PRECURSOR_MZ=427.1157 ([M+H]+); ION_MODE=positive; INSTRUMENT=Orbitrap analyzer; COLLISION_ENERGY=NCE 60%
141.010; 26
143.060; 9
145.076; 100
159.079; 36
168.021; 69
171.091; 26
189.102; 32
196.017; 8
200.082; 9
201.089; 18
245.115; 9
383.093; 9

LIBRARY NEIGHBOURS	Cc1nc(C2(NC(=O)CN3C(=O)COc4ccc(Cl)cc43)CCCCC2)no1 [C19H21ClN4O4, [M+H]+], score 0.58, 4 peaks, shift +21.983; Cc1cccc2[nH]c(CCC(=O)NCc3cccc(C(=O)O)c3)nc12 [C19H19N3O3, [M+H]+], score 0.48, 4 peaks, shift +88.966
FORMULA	C21H19ClN4O4
FRAGMENTS	200.082 C11H10N3O+, 168.021 C8H7ClNO+, 159.079 C9H9N3+, 143.060 C9H7N2+, 141.010 C7H6ClO+
RDBE	14
SMILES	O=C1COc2ccc(Cl)cc2N1Cc1nc(-c2ccc(N3CCOCC3)cc2)no1
NAME	6-CHLORO-4-({3-[4-(MORPHOLIN-4-YL)PHENYL]-1,2,4-OXADIAZOL-5-YL}METHYL)-3,4-DIHYDRO-2H-1,4-BENZOXAZIN-3-ONE
